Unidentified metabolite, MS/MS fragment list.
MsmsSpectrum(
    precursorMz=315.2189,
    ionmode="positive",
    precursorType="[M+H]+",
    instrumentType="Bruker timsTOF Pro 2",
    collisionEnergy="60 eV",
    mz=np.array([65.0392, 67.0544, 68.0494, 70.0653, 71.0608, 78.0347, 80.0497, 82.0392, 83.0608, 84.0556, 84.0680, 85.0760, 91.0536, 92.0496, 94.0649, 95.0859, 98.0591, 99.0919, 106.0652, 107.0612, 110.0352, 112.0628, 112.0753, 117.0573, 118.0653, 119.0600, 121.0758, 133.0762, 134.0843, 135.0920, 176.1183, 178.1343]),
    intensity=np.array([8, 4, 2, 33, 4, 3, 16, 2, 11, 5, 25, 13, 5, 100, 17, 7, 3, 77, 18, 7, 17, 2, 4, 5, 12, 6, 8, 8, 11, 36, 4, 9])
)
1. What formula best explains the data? C18H26N4O
2. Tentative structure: O=C(NCCC1=CCCC1)N1CCN(Cc2ccccn2)CC1
